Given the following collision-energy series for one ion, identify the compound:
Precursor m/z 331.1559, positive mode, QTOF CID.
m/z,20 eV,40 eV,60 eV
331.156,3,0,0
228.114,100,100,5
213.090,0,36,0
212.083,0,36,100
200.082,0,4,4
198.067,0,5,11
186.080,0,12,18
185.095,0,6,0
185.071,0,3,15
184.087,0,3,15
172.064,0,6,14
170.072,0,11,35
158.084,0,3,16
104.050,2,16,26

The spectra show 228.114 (C13H14N3O+) as the strongest signal at low energy, with 212.083 (C12H10N3O+) taking its place at high energy.
1. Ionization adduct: [M+H]+
2. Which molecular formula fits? C20H18N4O
3. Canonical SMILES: CN1CCN(C(=O)c2cnc(-c3ccccc3)nc2)c2ccccc21
